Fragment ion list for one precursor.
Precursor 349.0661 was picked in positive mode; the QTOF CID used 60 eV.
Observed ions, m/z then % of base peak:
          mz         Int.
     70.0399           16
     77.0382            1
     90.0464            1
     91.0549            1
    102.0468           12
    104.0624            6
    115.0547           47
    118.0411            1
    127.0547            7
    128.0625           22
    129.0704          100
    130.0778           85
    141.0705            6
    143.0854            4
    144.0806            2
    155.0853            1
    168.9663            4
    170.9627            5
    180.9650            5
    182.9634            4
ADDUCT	[M+H]+
FORMULA	C15H17BrN4O
SMILES	Brc1ccccc1C1(NC(=O)C(C)n2cncn2)CCC1
